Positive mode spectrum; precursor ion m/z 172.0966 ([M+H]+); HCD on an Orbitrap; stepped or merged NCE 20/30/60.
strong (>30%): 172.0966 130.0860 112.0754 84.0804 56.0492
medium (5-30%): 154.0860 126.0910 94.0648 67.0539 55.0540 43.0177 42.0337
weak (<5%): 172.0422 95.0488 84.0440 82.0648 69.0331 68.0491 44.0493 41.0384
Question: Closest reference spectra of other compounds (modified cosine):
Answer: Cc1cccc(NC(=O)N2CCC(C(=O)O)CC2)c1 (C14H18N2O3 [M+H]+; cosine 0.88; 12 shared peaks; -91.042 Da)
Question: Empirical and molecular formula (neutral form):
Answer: C8H13NO3
Question: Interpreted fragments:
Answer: 130.0860 C6H12NO2+, 126.0910 C7H12NO+, 112.0754 C6H10NO+, 94.0648 C6H8N+, 84.0804 C5H10N+, 56.0492 C3H6N+, 55.0540 C4H7+, 43.0177 C2H3O+
Question: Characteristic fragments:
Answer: 84.0804 = tetrahydropyridinium (piperidine type)
Question: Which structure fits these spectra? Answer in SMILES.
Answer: CC(=O)N1CCC(C(=O)O)CC1
